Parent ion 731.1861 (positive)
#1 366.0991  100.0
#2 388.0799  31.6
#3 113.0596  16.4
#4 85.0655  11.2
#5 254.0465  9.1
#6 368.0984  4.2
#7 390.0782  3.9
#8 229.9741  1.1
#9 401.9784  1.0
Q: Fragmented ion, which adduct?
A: [2M+H]+
Q: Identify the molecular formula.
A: C15H18F3NO4S
Q: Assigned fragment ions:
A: 113.0596 C6H9O2+; 85.0655 C5H9O+
Q: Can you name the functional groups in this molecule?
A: amide; sulfone; benzene ring; trifluoromethyl
Q: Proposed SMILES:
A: CS(=O)(=O)c1cc(CNC(=O)C2CCOCC2)cc(C(F)(F)F)c1
Q: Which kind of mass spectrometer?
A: Bruker timsTOF Pro 2
Q: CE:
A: 40 eV
Q: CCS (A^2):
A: 242.6
